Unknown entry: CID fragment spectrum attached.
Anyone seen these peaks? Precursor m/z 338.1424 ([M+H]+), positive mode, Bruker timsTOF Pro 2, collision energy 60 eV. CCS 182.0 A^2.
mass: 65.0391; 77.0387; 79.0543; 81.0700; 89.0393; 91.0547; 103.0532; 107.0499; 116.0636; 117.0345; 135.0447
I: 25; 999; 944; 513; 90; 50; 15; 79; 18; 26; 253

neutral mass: 337.1348
precursor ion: C17H24NO4S+
fragments: 135.0447 C8H7O2+; 89.0393 C7H5+; 81.0700 C6H9+; 79.0543 C6H7+; 77.0387 C6H5+
diagnostic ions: 77.0387 = phenyl
formula: C17H23NO4S
rdbe: 7
groups: ester, sulfonamide, benzene ring
smiles: C(=O)(OC(C)C)c1cc(S(=O)(=O)NCC2C=CCC2)ccc1C
